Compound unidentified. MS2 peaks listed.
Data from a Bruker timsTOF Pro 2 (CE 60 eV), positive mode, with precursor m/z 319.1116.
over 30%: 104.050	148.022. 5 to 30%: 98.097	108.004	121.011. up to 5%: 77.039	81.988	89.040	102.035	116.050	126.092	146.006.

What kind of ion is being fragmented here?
[M+H]+
Which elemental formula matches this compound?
C16H18N2O3S
Structural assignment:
O=C(CN1CCCCCC1=O)OCc1nc2ccccc2s1
